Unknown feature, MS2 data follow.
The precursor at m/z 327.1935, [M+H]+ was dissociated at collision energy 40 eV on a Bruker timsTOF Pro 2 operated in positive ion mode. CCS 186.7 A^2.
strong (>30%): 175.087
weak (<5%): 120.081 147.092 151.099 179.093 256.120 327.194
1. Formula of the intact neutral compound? C17H22N6O
2. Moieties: amide; pyridine; pyrrolidine
3. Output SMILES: N1(c2ccc(C(=O)N3CCn4c(CC)nnc4C3)cn2)CCCC1
